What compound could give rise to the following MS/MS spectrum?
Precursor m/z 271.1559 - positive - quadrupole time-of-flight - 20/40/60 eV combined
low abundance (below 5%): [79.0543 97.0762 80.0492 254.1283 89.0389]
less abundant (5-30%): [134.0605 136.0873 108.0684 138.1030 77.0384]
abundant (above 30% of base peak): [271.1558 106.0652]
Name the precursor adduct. [M+H]+
Formula: C15H18N4O
Structure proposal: c1cc(C(N)=O)ccc1CN(C)c1cc(C)nc(C)n1
